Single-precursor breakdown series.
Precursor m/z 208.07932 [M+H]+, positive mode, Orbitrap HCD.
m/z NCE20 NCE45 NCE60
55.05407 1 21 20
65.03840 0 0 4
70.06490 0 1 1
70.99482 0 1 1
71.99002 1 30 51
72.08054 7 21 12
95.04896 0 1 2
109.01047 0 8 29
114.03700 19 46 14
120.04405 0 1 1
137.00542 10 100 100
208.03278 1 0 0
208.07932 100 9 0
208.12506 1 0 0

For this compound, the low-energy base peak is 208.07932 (C11H14NOS+) and the high-energy base peak is 137.00542 (C7H5OS+).
FRAGMENTS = 137.00542 C7H5OS+; 114.03700 C5H8NS+; 109.01047 C6H5S+; 72.08054 C4H10N+; 71.99002 C2H2NS+; 55.05407 C4H7+
FORMULA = C11H13NOS
SMILES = Oc1ccccc1C(=S)N1CCCC1
NAME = K-Ras-IN-1
